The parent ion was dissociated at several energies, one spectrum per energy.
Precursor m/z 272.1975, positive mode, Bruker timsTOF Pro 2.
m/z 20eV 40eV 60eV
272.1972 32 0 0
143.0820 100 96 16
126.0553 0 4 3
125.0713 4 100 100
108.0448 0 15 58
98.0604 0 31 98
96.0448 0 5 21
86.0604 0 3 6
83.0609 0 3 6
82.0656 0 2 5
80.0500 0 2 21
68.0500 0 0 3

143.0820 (C6H11N2O2+) dominates at low energy and 125.0713 (C6H9N2O+) at high energy.
adduct: [M+H]+
formula: C13H25N3O3
smiles: CC(C)N(C(=O)CN1CCC(O)(C(N)=O)C1)C(C)C
